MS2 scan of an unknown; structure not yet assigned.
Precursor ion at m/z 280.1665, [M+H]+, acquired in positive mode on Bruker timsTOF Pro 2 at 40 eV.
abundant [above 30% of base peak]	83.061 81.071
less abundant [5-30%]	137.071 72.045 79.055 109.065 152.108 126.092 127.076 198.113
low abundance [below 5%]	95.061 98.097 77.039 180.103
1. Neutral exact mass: 279.1583
2. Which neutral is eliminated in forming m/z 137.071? C7H13NO2
3. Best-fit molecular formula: C14H21N3O3
4. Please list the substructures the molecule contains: carboxylic acid; amide; pyrazole
5. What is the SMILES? Cc1cnn(CCC(=O)NC2CCC(C(=O)O)CC2)c1
